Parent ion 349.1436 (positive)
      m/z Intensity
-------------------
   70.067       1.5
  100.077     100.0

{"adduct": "[M+H]+", "candidate_formulas": "C14H22ClFN4O3 (-0.4 ppm), C16H26Cl2N2O2 (-2.3 ppm), C8H23ClFN8O2P (+2.6 ppm), C17H21ClN4O2 (+2.9 ppm), C12H23F3N2O4S (+9.4 ppm); 82 CHNOPSFCl formulas within 10 ppm", "formula": "C17H21ClN4O2", "groups": "amide, tertiary amine, aniline nitrogen, nitrile, benzene ring, piperazine, morpholine", "smiles": "N#Cc1ccc(N2CCN(C(=O)CN3CCOCC3)CC2)cc1Cl", "instrument": "Bruker timsTOF Pro 2", "collision_energy": "40 eV", "ccs": "183.2"}
